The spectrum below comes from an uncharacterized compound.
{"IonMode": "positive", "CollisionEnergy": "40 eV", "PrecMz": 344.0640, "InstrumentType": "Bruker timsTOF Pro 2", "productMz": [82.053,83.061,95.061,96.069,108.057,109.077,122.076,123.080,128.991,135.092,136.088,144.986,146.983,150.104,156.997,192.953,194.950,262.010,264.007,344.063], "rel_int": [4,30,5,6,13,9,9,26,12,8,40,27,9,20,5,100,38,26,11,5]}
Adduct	[M+H]+
Precursor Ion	C14H16ClFN3O2S+
Fragments	262.010 C10H10ClFNO2S+, 192.953 C6H3ClFO2S+, 96.069 C5H8N2+, 83.061 C4H7N2+, 82.053 C4H6N2+
Formula	C14H15ClFN3O2S
Smiles	Cn1nccc1C1CCCN1S(=O)(=O)c1ccc(Cl)cc1F
Name	5-[1-(4-chloro-2-fluorobenzenesulfonyl)pyrrolidin-2-yl]-1-methyl-1H-pyrazole
